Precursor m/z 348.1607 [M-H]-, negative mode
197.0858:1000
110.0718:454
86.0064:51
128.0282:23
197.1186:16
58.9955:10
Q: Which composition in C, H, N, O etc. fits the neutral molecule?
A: C15H23N7OS
Q: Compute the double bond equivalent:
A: 8
Q: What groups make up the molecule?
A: urea; piperazine; pyrazole
Q: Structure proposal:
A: c1(CC)nn(C)cc1NC(=O)N1CCN(c2nc(CC)ns2)CC1
Q: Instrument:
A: Orbitrap ID-X
Q: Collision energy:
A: NCE 30
